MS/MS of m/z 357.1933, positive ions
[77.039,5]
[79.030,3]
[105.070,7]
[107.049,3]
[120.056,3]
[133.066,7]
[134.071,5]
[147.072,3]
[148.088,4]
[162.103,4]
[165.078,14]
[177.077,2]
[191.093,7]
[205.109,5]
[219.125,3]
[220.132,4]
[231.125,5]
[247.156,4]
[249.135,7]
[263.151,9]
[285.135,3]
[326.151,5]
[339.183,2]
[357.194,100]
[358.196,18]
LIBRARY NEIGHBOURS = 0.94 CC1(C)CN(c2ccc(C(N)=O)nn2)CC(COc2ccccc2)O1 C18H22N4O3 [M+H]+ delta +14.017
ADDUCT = [M+H]+
NEUTRAL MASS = 356.1848
CANDIDATE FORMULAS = C13H30Cl2N6O (+0.6 ppm), C19H24N4O3 (+3.3 ppm), C15H30ClFN2O4 (-5.0 ppm); 49 CHNOPSFCl formulas within 10 ppm
FORMULA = C19H24N4O3
FRAGMENTS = 326.151 C18H20N3O3+; 263.151 C13H19N4O2+; 249.135 C12H17N4O2+; 205.109 C10H13N4O+; 191.093 C9H11N4O+; 165.078 C7H9N4O+; 133.066 C9H9O+; 105.070 C8H9+
DIAGNOSTIC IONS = 77.039 = phenyl
RDBE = 10
SMILES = CNC(=O)c1ccc(N2CC(COc3ccccc3)OC(C)(C)C2)nn1
INSTRUMENT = Bruker timsTOF Pro 2
COLLISION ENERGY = stepped 20/40/60 eV
CCS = 186.8
